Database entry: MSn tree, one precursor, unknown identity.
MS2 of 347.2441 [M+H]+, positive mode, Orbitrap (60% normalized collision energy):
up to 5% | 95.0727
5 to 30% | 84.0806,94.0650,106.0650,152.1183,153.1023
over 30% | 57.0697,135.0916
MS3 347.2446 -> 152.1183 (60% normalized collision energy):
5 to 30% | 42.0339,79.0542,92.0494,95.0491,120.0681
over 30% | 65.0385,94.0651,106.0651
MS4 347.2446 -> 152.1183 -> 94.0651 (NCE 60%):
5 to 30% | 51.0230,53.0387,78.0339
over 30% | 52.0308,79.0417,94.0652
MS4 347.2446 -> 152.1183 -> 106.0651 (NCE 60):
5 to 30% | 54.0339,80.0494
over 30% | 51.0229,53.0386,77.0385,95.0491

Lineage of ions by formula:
C19H31N4O2+ -(C11H17NO2)-> C8H14N3+ -(C2H6N2)-> C6H8N+
C19H31N4O2+ -(C11H17NO2)-> C8H14N3+ -(CH6N2)-> C7H8N+
formula: C19H30N4O2
smiles: C(=O)(N1CCCC(C(=O)NCc2cccc(N(C)C)n2)C1)C(C)(C)C
